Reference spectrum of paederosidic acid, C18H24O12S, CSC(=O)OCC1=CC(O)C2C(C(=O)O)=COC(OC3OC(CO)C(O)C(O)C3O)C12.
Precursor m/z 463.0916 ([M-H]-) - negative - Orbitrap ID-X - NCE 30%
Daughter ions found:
89.0238 100 C3H5O3-
59.0132 95 C2H3O2-
165.0547 94 C9H9O3-
71.0132 84 C3H3O2-
101.0237 71 C4H5O3-
283.0271 70 C12H11O6S-
191.0340 61 C10H7O4-
147.0443 57 C9H7O2-
119.0342 49 C4H7O4-
113.0237 46 C5H5O3-
46.9955 45 CH3S-
209.0444 28 C10H9O5-
